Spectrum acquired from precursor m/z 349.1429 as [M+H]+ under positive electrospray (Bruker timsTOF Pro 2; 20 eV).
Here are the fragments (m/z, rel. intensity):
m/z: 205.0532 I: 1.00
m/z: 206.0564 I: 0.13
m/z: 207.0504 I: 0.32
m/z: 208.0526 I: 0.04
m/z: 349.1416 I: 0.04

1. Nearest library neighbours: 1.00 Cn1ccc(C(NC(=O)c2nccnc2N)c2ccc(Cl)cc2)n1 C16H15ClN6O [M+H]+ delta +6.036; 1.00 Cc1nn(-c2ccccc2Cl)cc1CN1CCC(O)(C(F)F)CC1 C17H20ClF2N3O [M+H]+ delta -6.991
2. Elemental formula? C17H21ClN4O2
3. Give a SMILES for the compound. CC1CN(Cc2cn(C)nc2-c2ccccc2Cl)CC(C(N)=O)O1
